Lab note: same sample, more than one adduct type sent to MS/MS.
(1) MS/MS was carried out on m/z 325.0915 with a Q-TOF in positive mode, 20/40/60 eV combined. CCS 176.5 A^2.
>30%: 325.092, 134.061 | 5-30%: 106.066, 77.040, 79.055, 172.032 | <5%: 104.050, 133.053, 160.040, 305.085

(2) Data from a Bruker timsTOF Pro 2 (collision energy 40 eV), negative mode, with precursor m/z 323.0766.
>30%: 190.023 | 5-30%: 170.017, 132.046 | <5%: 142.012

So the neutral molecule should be 324.0842 from 325.0915 as [M+H]+; 324.0839 from 323.0766 as [M-H]-.
FORMULA	C14H11F3N4O2
SMILES	Cc1ccc2oc(C(=O)Nc3[nH]nc(C(F)(F)F)c3C)cc2n1
